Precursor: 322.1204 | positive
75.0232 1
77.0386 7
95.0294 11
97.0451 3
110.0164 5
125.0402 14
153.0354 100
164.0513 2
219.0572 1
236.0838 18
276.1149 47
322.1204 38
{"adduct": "[M+H]+", "formula": "C15H16FN3O4", "fragments": "276.1149 C14H15FN3O2+; 236.0838 C11H11FN3O2+; 153.0354 C8H6FO2+; 125.0402 C7H6FO+; 95.0294 C6H4F+", "smiles": "COc1ccc(C(=O)Nc2cnn(C(C)(C)C(=O)O)c2)cc1F", "instrument": "Bruker timsTOF Pro 2", "collision_energy": "stepped 20/40/60 eV", "ccs": "179.6"}
